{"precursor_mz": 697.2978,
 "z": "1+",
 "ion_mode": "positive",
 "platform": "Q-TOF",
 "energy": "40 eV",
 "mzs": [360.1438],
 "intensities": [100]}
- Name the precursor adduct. [2M+Na]+
- Monoisotopic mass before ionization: 337.1539
- Best-fit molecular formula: C18H19N5O2
- Major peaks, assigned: 360.1438 C18H19N5NaO2+
